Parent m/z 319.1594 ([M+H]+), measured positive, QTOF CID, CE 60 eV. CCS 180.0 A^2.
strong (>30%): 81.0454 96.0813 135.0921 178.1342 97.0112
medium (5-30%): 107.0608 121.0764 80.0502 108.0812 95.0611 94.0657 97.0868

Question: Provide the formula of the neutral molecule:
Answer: C16H22N4OS
Question: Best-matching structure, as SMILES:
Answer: CC(C(=O)NCc1cccs1)N1CCCC(c2ccn[nH]2)C1
